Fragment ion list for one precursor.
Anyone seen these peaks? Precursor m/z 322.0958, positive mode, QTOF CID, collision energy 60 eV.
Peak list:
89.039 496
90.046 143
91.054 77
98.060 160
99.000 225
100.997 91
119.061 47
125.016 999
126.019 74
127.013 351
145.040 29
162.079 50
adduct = [M+H]+
neutral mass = 321.0880
precursor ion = C15H17ClN3O3+
fragments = 125.016 C7H6Cl+; 119.061 C7H7N2+; 99.000 C5H4Cl+; 98.060 C5H8NO+; 91.054 C7H7+; 89.039 C7H5+
formula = C15H16ClN3O3
rdbe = 9
groups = lactam, methoxy, benzene ring, aryl chloride
smiles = COc1ccc(Cl)cc1Cc1noc(C2(C)CNC(=O)C2)n1
name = 4-{3-[(5-chloro-2-methoxyphenyl)methyl]-1,2,4-oxadiazol-5-yl}-4-methylpyrrolidin-2-one
